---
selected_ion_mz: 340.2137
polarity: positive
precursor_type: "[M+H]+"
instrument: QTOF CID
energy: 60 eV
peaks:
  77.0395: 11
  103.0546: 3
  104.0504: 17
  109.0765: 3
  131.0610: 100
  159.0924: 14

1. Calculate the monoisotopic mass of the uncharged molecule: 339.2059
2. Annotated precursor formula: C19H26N5O+
3. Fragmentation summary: 159.0924 C10H11N2+, 131.0610 C8H7N2+, 109.0765 C6H9N2+, 104.0504 C7H6N+, 77.0395 C6H5+
4. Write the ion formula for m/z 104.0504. C7H6N+
5. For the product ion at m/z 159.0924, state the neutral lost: C9H15N3O
6. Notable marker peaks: 77.0395 = phenyl
7. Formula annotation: C19H25N5O
8. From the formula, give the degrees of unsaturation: 10
9. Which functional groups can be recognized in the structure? secondary amine, benzene ring, pyrazole
10. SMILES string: c1cccc2c(CNC3CCOC3c3cn(C)nc3C)nn(CC)c12
